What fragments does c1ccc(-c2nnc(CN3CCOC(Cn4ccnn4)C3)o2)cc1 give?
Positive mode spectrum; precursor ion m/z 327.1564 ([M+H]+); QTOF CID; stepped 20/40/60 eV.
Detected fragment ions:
| peak | Mass | Relative | assignment |
| :-: | :-: | :-: | :-: |
| 1 | 70.065 | 2 | C4H8N+ |
| 2 | 77.038 | 2 | C6H5+ |
| 3 | 80.049 | 2 | C5H6N+ |
| 4 | 82.065 | 6 | C5H8N+ |
| 5 | 83.073 | 8 | C5H9N+ |
| 6 | 98.060 | 7 | C5H8NO+ |
| 7 | 105.033 | 4 |  |
| 8 | 112.076 | 16 | C6H10NO+ |
| 9 | 153.103 | 3 |  |
| 10 | 181.109 | 100 | C8H13N4O+ |
| 11 | 256.108 | 3 | C14H14N3O2+ |
| 12 | 258.124 | 5 | C14H16N3O2+ |
| 13 | 299.151 | 3 |  |
| 14 | 327.156 | 13 | C16H19N6O2+ |
CCS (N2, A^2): 174.7
